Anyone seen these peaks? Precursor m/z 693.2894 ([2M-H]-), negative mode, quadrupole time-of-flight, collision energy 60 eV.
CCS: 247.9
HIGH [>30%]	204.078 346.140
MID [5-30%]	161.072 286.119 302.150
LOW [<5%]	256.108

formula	C17H21N3O5
fragments	346.140 C17H20N3O5-, 302.150 C16H20N3O3-, 286.119 C15H16N3O3-, 256.108 C14H14N3O2-, 204.078 C10H10N3O2-, 161.072 C9H9N2O-
name	2-[4-(3-ethyl-2-oxo-2,3-dihydro-1H-1,3-benzodiazole-5-amido)oxan-4-yl]acetic acid
smiles	c12cc(C(=O)NC3(CC(=O)O)CCOCC3)ccc1[nH]c(=O)n2CC
